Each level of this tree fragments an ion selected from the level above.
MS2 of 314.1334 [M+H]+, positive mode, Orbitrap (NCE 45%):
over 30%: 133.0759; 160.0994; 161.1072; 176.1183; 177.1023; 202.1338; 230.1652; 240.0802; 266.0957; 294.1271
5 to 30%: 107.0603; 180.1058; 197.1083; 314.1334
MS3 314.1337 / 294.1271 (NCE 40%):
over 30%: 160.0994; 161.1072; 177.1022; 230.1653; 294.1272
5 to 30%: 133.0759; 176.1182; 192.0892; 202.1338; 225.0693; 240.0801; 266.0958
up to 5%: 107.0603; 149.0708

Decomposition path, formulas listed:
C14H21FN3O2S+, minus FH gives C14H20N3O2S+
- Write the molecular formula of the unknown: C14H20FN3O2S
- Translate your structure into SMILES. O=S(=O)(c1ccnc(N2CCCC(F)C2)c1)N1CCCC1
